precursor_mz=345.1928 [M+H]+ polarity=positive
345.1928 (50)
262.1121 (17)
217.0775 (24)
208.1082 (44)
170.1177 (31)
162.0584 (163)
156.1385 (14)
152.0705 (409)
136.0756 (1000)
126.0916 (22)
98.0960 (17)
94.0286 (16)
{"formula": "C18H24N4O3", "smiles": "CCCn1cccc1C(=O)N1CCC2CCC21c1nnc(COC)o1", "instrument": "Orbitrap ID-X", "collision_energy": "NCE 30%"}
